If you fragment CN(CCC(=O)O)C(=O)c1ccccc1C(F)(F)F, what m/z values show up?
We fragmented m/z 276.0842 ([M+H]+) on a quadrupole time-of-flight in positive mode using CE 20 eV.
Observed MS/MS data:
173.0217 100 C8H4F3O+
216.0636 25 C10H9F3NO+
258.0743 18 C12H11F3NO2+
256.0786 6 C12H12F2NO3+
276.0847 2 C12H13F3NO3+
Ion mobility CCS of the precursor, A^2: 150.3
